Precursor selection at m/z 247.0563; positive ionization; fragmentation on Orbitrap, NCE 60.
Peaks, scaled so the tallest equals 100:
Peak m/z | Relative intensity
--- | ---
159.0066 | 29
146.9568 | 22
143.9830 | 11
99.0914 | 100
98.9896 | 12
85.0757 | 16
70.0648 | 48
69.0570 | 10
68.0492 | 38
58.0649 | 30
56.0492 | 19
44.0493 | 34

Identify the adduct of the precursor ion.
[M+H]+
Mass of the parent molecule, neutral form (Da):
246.0497
Precursor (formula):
C9H15N2O2S2+
What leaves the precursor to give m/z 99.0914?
C4H4O2S2
Proposed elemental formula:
C9H14N2O2S2
Substructure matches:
secondary amine; sulfonamide; thiophene
Canonical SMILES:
O=S(=O)(c1cccs1)N1CCCNCC1
Which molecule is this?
1-(THIOPHENE-2-SULFONYL)-1,4-DIAZEPANE
